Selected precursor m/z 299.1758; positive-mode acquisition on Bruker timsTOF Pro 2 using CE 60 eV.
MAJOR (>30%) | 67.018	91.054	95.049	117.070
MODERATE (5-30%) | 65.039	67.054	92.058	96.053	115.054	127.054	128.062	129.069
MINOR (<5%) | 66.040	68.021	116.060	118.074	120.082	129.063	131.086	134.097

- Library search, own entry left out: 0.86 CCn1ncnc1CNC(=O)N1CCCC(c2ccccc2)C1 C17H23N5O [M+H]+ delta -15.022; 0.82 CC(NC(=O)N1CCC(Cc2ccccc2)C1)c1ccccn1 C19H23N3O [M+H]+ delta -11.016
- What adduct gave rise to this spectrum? [M+H]+
- Chemical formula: C18H22N2O2
- Report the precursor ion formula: C18H23N2O2+
- Main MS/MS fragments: 127.054 C10H7+, 117.070 C9H9+, 115.054 C9H7+, 95.049 C6H7O+, 91.054 C7H7+, 67.054 C5H7+, 67.018 C4H3O+, 65.039 C5H5+
- Substructure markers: 91.054 = benzyl/tropylium
- Putative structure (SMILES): CN1C(=O)CC(CNC(=O)C=C2CCC2)C1c1ccccc1
